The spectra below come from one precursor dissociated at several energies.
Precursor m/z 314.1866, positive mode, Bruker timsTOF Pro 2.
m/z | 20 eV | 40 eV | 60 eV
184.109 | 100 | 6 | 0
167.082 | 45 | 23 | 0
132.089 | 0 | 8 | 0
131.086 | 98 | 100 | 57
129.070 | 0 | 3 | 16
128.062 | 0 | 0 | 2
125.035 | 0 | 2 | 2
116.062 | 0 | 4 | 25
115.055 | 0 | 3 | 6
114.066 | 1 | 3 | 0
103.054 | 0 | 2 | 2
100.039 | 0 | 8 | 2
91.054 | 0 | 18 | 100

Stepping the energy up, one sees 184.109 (C8H14N3O2+) lose its lead to 91.054 (C7H7+).
Question: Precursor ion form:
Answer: [M+H]+
Question: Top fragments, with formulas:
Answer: 184.109 C8H14N3O2+; 167.082 C8H11N2O2+; 131.086 C10H11+; 129.070 C10H9+; 116.062 C9H8+; 91.054 C7H7+
Question: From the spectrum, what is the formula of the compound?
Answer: C18H23N3O2
Question: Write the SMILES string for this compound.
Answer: CC(C)c1nnc(CCC(=O)NC2CCCc3ccccc32)o1
Question: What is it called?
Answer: 3-[5-(propan-2-yl)-1,3,4-oxadiazol-2-yl]-N-[(1R)-1,2,3,4-tetrahydronaphthalen-1-yl]propanamide
